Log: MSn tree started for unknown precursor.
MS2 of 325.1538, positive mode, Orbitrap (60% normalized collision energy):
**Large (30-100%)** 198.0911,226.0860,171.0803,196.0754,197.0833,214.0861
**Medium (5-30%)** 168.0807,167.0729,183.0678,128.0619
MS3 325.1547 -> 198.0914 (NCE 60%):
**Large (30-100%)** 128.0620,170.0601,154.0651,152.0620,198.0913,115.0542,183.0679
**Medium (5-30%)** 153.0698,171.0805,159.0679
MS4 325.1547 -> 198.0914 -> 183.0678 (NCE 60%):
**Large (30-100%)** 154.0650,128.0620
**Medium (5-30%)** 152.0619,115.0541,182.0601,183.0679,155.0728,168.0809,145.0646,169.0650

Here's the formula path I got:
C19H21N2O3+ -(C6H9NO2)-> C13H12NO+ -(CH3)-> C12H9NO+
Give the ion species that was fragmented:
[M+H]+
Molecular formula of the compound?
C19H20N2O3
Translate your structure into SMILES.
O=C(c1cncc(-c2ccc3c(c2)CCO3)c1)N1CCCC1CO
